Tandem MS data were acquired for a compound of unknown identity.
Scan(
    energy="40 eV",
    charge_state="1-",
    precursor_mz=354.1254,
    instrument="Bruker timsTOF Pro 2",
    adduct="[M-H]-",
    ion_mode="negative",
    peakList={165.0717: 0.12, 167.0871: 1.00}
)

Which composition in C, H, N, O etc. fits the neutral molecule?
C22H17N3O2
Compound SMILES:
O=C(Nc1nonc1-c1ccccc1)C(c1ccccc1)c1ccccc1
